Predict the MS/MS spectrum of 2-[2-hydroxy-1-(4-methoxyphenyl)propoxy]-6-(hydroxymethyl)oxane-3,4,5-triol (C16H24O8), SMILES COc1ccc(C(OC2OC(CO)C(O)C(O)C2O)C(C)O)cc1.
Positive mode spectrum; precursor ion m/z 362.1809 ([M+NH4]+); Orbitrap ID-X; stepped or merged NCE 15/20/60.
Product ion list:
Product m/z    I              label
--------------------------------------------
165.091        100            C10H13O2+
91.054         21             C7H7+
147.080        10             C10H11O+
123.080        6              C8H11O+
132.057        5              C9H8O+
107.049        4              C7H7O+
43.018         4              C2H3O+
105.070        4              C8H9+
